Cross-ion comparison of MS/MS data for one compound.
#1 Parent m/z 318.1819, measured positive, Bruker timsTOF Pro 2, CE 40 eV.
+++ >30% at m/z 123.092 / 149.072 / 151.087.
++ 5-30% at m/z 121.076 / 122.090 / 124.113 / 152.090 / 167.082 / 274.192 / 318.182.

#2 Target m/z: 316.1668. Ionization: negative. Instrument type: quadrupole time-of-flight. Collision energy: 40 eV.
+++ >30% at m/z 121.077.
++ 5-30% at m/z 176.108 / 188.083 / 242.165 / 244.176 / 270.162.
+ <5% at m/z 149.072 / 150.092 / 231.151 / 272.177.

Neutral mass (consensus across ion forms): 317.1746 from 318.1819 as [M+H]+; 317.1741 from 316.1668 as [M-H]-
Q: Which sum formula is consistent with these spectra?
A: C17H23N3O3
Q: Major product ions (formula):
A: from the [M+H]+ precursor, 274.192 C16H24N3O+, 151.087 C8H11N2O+, 149.072 C8H9N2O+, 124.113 C8H14N+, 123.092 C7H11N2+
Q: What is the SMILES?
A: CCc1nnc(C)cc1C(=O)N1C(C(=O)O)CC2CCCCC21
Q: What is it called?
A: 1-(3-ethyl-6-methylpyridazine-4-carbonyl)-octahydro-1H-indole-2-carboxylic acid
